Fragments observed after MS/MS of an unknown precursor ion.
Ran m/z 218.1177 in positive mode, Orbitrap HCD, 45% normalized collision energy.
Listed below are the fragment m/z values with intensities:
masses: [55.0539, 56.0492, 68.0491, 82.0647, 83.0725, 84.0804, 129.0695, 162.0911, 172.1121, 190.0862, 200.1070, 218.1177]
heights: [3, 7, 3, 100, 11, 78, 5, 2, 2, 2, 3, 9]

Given [M+H]+, one obtains M = 218.1177 - 1.0073 = 217.1104 Da.
Tolerance 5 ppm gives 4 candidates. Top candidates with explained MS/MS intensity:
C13H15NO2 +0.7 ppm, 11%
C6H15N7S -2.5 ppm, 5%
C10H16FNO3 -4.6 ppm, 5%
C8H16ClN5 +4.6 ppm, 5%
C13H15NO2 accounts for m/z 129.0695 as C10H9+, something the runner-up C6H15N7S cannot do.
The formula C13H15NO2 best accounts for the observed fragments, at +0.7 ppm and RDBE 7.
Diagnostic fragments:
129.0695 C10H9+, loss of C3H7NO2
84.0804 C5H10N+, loss of C8H6O2; tetrahydropyridinium (piperidine type)
83.0725 C5H9N+, loss of C8H7O2
82.0647 C5H8N+, loss of C8H8O2
68.0491 C4H6N+, loss of C9H10O2
56.0492 C3H6N+, loss of C10H10O2
Parts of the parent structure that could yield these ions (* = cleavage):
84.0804 *C1CCCCN1*
83.0725 *C1CCCCN1*
82.0647 *C1CCCCN1*
NP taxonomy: Alkaloids / Lysine alkaloids
Identified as O=C1C=C2C=CC3CC2(O1)C1CCCCN31 (molecular formula C13H15NO2).
